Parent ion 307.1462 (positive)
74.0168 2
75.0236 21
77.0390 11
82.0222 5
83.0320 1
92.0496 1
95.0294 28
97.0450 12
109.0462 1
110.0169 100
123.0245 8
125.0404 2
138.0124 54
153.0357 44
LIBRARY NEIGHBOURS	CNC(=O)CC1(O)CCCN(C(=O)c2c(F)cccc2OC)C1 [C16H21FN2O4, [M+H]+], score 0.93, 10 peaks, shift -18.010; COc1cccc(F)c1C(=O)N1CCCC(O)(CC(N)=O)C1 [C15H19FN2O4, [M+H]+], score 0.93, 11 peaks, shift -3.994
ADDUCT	[M+H]+
NEUTRAL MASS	306.1380
CANDIDATE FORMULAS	C13H20F2N2O4 (-0.6 ppm), C16H19FN2O3 (+3.1 ppm), C12H23F4O2P (+5.7 ppm); 34 CHNOPSFCl formulas within 10 ppm
FORMULA	C16H19FN2O3
FRAGMENTS	153.0357 C8H6FO2+, 138.0124 C7H3FO2+, 110.0169 C6H3FO+, 97.0450 C6H6F+, 95.0294 C6H4F+
SMILES	COc1cccc(F)c1C(=O)N1CCCC2C(=O)N(C)CC21
INSTRUMENT	Bruker timsTOF Pro 2
COLLISION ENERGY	60 eV
CCS	166.4
